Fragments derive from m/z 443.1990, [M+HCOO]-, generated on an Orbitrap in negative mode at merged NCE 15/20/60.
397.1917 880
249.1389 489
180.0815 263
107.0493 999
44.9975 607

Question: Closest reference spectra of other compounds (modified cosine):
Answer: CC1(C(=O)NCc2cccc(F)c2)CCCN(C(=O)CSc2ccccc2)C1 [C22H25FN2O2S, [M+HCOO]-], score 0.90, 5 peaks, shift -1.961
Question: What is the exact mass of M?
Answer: 398.2006
Question: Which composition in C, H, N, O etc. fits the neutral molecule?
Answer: C23H27FN2O3
Question: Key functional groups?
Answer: amide; benzene ring; piperidine; aryl fluoride
Question: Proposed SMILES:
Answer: Cc1cccc(OCC(=O)N2CCCC(C)(C(=O)NCc3cccc(F)c3)C2)c1
Question: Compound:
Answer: N-[(3-FLUOROPHENYL)METHYL]-3-METHYL-1-[2-(3-METHYLPHENOXY)ACETYL]PIPERIDINE-3-CARBOXAMIDE
